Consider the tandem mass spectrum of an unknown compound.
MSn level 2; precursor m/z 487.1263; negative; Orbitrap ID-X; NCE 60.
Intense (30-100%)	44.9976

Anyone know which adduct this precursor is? [M+HCOO]-
So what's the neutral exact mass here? 442.1286
Formula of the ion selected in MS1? C20H22F3N4O5S-
Formula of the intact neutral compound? C19H21F3N4O3S
Hydrogen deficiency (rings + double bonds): 10
What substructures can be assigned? lactam, aniline nitrogen, sulfonamide, benzene ring, piperazine, trifluoromethyl
Putative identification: 8-({4-[3-(TRIFLUOROMETHYL)PHENYL]PIPERAZIN-1-YL}SULFONYL)-1H,2H,3H,4H,5H-PYRROLO[1,2-A][1,4]DIAZEPIN-1-ONE
Molecular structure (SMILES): O=C1NCCCn2cc(S(=O)(=O)N3CCN(c4cccc(C(F)(F)F)c4)CC3)cc21
